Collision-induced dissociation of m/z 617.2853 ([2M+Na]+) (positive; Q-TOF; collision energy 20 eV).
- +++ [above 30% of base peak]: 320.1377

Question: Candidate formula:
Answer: C17H19N3O2
